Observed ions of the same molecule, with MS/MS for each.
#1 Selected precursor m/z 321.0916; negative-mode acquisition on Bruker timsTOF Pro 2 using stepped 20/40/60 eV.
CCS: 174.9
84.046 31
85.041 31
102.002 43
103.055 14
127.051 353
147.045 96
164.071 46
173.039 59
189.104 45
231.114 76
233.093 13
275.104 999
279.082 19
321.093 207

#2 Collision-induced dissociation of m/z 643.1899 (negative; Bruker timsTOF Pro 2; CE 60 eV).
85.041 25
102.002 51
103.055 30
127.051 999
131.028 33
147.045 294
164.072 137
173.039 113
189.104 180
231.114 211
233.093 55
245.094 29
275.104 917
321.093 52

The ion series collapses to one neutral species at 322.0989 from 321.0916 as [M-H]-; 322.0986 from 643.1899 as [2M-H]-.
- Give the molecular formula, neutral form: C15H18N2O4S
- Can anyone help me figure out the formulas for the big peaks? from the [M-H]- precursor, 275.104 C14H15N2O4-; 231.114 C13H15N2O2-; 173.039 C6H9N2O2S-; 147.045 C9H7O2-; 127.051 C5H7N2O2-
- In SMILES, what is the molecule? CC(=O)N1CSCC1C(=O)NC(CC(=O)O)c1ccccc1
